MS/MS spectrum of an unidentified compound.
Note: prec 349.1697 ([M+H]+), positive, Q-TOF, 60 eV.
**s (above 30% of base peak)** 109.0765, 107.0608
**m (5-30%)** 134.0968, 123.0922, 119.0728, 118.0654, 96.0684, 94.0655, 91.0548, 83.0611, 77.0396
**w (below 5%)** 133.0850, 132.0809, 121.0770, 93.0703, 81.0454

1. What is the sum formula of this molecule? C17H24N4O2S
2. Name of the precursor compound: N,N,2-trimethyl-5-{[3-(1-methyl-1H-imidazol-2-yl)pyrrolidin-1-yl]sulfonyl}aniline
3. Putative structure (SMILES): Cc1ccc(S(=O)(=O)N2CCC(c3nccn3C)C2)cc1N(C)C
